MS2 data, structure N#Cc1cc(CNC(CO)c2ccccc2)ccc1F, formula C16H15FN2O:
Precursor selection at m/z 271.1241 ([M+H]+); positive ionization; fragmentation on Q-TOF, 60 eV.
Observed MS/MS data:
strong (>30%): 77.039 103.055 [C8H7+]
medium (5-30%): 91.055 [C7H7+] 102.034 [C7H4N+] 102.046 [C8H6+] 107.030 [C7H4F+] 108.037 [C7H5F+] 114.034 [C8H4N+] 134.041 [C8H5FN+]
weak (<5%): 79.055 [C6H7+] 108.025
